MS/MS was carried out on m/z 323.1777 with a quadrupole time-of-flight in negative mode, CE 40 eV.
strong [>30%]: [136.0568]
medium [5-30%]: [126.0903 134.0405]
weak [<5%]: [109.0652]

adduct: [M-H]-
neutral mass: 324.1849
candidate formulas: C17H25FN2O3 (+0.2 ppm), C14H26F2N2O4 (-3.4 ppm), C20H24N2O2 (+3.7 ppm), C12H29ClN6S (-4.1 ppm); 26 CHNOPSFCl formulas within 10 ppm
formula: C17H25FN2O3
fragments: 136.0568 C8H7FN-, 134.0405 C8H5FN-, 109.0652 C7H9O-
groups: alcohol; methoxy; urea; benzene ring; aryl fluoride
smiles: COC(CNC(=O)NC1CCCCC1CO)c1ccc(F)cc1
name: 1-[2-(4-fluorophenyl)-2-methoxyethyl]-3-[2-(hydroxymethyl)cyclohexyl]urea
